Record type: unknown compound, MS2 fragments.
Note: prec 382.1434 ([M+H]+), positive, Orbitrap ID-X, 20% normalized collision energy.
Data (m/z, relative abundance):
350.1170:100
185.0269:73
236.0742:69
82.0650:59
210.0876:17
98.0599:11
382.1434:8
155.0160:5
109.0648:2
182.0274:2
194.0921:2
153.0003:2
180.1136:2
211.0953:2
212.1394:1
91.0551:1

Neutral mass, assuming [M+H]+: 382.1434 - 1.0073 = 381.1361 Da.
Note: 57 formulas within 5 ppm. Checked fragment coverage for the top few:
C15H17F2N7O3 +0.1 ppm, 98%
C17H23N3O5S +0.7 ppm, 100%
C10H23N9O3S2 -1.1 ppm, 100%
C18H16FN7O2 +3.1 ppm, 93%
C11H24N7O4PS +3.4 ppm, 100%
Explained-intensity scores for C17H23N3O5S and C10H23N9O3S2 are indistinguishable; the molecular formula is C17H23N3O5S (+0.7 ppm, RDBE 8).
Here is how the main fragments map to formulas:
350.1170 C16H20N3O4S+, loss of methanol (CH4O)
236.0742 C12H14NO2S+, loss of C5H10N2O3
185.0269 C8H9O3S+, loss of C9H15N3O2
98.0599 C5H8NO+, loss of C12H16N2O4S
82.0650 C5H8N+, loss of C12H16N2O5S
Best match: O(C)Cc1ccccc1S(=O)(=O)N1CCC(C2(C)NC(=O)NC2=O)CC1 [C17H23N3O5S]
